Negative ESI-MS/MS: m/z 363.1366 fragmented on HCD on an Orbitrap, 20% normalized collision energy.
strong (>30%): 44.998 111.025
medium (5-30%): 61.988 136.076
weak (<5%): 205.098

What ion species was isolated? [M+HCOO]-
Which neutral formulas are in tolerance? C19H23ClO2 (-0.8 ppm), C8H21F2N6O3P (+1.0 ppm), C17H19FN2O3 (+1.3 ppm), C14H23ClF4O (+3.3 ppm); 23 CHNOPSFCl formulas within 5 ppm
Give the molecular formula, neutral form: C17H19FN2O3
Best-matching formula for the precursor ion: C18H20FN2O5-
From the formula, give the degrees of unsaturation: 9
Assigned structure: O(CCNC(=O)Nc1cc(C)ccc1OC)c1ccc(F)cc1
